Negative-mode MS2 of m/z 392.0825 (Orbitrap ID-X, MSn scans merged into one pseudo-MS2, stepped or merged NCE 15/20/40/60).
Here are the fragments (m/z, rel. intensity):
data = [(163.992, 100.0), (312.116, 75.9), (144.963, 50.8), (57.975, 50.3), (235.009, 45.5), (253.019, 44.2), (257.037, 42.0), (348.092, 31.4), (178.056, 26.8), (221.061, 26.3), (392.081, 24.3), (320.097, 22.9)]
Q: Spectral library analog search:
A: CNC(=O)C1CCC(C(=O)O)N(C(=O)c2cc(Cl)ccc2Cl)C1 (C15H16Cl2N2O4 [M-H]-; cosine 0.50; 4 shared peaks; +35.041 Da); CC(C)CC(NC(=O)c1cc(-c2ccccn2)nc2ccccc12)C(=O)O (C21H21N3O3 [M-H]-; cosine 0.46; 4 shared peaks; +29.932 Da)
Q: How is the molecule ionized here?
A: [M-H]-
Q: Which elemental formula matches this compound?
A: C18H20ClN3O3S
Q: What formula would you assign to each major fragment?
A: 348.092 C17H19ClN3OS-, 320.097 C16H19ClN3S-, 312.116 C17H18N3OS-, 235.009 C11H8ClN2S-, 144.963 C4H2ClN2S-
Q: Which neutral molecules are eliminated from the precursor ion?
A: CO2 (carbon dioxide) to 348.092
Q: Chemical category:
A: Carboxylic acids and derivatives / Amino acids, peptides, and analogues
Q: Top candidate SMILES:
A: c1(C(=O)NC(CC(C)C)C(=O)O)nc(SCc2ccccc2)ncc1Cl
